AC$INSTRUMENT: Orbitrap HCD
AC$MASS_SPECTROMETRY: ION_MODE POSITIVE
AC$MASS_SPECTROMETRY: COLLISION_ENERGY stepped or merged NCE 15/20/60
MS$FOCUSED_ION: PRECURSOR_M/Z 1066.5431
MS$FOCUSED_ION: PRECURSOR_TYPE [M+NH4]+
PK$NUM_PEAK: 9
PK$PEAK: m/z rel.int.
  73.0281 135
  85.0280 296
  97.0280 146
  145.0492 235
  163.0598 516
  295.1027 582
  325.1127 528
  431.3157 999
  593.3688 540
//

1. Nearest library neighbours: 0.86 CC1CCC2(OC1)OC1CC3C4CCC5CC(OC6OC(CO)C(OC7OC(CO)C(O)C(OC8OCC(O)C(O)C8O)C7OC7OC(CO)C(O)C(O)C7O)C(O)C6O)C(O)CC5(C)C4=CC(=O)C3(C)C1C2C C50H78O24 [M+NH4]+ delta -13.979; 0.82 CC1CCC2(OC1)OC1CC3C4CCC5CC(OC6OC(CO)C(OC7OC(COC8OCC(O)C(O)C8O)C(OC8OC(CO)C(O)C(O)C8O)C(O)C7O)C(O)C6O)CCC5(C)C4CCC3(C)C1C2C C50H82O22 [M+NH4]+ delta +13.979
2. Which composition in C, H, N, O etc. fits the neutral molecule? C50H80O23
3. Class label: Lipids and lipid-like molecules > Steroids and steroid derivatives
4. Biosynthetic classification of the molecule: Terpenoids / Steroids
5. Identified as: Terrestrosin D
6. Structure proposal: CC1CCC2(OC1)OC1CC3C4CCC5CC(OC6OC(CO)C(OC7OC(CO)C(O)C(OC8OCC(O)C(O)C8O)C7OC7OC(CO)C(O)C(O)C7O)C(O)C6O)CCC5(C)C4CC(=O)C3(C)C1C2C
7. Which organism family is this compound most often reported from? Zygophyllaceae
